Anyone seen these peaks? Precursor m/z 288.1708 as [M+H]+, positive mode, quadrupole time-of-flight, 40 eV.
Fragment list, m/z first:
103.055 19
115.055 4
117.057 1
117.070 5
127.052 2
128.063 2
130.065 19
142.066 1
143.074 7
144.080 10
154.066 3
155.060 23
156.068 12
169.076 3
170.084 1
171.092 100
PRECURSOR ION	C16H22N3O2+
FRAGMENTS	171.092 C11H11N2+, 156.068 C10H8N2+, 155.060 C10H7N2+, 144.080 C10H10N+, 143.074 C10H9N+, 130.065 C9H8N+
FORMULA	C16H21N3O2
RDBE	8
SMILES	Cn1cc(-c2cccc(CNC3(CO)CCOC3)c2)cn1
